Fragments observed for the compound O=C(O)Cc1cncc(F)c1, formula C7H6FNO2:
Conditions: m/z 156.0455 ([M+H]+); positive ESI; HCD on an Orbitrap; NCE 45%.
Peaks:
83.0290:30 84.0368:26 110.0400:92[C6H5FN+] 111.0477:999[C6H6FN+] 112.0555:36[C6H7FN+] 128.0505:48[C6H7FNO+] 138.0349:183[C7H5FNO+] 156.0455:133[C7H7FNO2+]
